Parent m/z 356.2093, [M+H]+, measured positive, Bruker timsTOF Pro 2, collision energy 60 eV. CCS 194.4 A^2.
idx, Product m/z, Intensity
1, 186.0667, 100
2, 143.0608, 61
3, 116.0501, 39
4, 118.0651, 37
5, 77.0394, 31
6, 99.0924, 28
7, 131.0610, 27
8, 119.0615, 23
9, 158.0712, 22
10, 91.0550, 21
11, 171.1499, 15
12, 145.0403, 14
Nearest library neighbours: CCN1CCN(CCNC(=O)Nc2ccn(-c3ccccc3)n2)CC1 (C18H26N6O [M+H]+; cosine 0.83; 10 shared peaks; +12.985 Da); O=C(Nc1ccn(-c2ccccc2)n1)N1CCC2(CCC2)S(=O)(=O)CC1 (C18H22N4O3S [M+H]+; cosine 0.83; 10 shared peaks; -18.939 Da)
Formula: C19H25N5O2
Which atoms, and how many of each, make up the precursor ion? C19H26N5O2+
Can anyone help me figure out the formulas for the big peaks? 186.0667 C10H8N3O+, 143.0608 C9H7N2+, 77.0394 C6H5+
Equivalents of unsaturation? 10
Which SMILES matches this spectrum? O=C(Nc1ccn(-c2ccccc2)n1)N1CCN(CC2CCOC2)CC1
